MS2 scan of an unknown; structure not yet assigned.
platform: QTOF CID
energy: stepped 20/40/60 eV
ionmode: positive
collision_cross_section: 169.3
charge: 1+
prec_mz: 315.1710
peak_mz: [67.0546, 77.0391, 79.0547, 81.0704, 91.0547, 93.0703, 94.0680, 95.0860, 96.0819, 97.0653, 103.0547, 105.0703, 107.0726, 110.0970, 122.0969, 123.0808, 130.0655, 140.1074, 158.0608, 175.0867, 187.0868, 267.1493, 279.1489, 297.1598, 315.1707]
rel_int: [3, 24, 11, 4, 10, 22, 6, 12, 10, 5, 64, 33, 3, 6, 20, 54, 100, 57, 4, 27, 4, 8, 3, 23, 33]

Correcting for [M+H]+, the parent compound comes out at 315.1710 - 1.0073 = 314.1637 Da.
Only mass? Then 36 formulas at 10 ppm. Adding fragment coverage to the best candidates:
C11H22N8OS 0.0 ppm, 96%
C18H22N2O3 +2.2 ppm, 98%
C12H23N6O2P +5.5 ppm, 97%
C11H19FN8O2 +7.1 ppm, 97%
Fragment-based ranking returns C18H22N2O3; error = +2.2 ppm, RDBE = 9.
Fragment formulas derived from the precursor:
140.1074 C8H14NO+, loss of C10H9NO2
130.0655 C9H8N+, loss of C9H15NO3
123.0808 C8H11O+, loss of C10H12N2O2
105.0703 C8H9+, loss of C10H14N2O3
103.0547 C8H7+, loss of C10H16N2O3
Fragment-to-structure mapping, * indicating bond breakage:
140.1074 *NC1CC(*)C12CCOCC2
130.0655 *Cc1ccccc1CC#N
123.0808 *C1CC(*)C12CCOCC2
105.0703 *Cc1ccccc1C*
We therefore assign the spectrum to C1C(O)C2(CCOCC2)C1NC(=O)Cc1ccccc1CC#N, a compound of formula C18H22N2O3.
